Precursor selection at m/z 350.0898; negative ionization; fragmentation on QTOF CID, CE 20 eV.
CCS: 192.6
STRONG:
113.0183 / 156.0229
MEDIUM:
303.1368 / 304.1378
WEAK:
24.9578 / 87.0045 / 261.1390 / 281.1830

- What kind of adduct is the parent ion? [M-H]-
- Neutral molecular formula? C15H15F2N5OS
- Proposed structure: Cc1csc(NC(=O)NCCc2nc3ccccc3n2C(F)F)n1
- What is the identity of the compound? 1-{2-[1-(difluoromethyl)-1H-1,3-benzodiazol-2-yl]ethyl}-3-(4-methyl-1,3-thiazol-2-yl)urea
